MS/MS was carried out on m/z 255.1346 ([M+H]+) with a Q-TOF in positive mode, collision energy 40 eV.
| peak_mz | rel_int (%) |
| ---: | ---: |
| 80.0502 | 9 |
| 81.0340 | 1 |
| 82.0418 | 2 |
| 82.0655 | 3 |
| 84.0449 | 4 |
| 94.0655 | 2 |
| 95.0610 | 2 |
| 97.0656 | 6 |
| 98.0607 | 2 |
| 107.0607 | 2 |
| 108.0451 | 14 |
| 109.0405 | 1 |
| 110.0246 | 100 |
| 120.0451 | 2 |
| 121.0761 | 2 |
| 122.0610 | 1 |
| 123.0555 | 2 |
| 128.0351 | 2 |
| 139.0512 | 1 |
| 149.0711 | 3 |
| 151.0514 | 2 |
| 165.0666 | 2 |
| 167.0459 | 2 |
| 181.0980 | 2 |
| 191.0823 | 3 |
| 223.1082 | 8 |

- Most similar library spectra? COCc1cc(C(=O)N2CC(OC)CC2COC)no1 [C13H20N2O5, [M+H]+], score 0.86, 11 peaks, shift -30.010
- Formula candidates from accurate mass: C9H19FN2O5 (-1.9 ppm), C12H18N2O4 (+2.6 ppm), C13H14N6 (-2.6 ppm), C13H19FN2S (+8.0 ppm), C12H18F4O (-8.1 ppm); 15 CHNOPSFCl formulas within 10 ppm
- Which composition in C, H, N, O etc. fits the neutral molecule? C12H18N2O4
- Product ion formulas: 223.1082 C11H15N2O3+; 110.0246 C5H4NO2+; 108.0451 C6H6NO+; 97.0656 C6H9O+; 80.0502 C5H6N+
- Functional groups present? amide; methoxy; pyrrolidine
- What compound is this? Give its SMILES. COCC1CC(OC)CN1C(=O)c1cc(C)on1
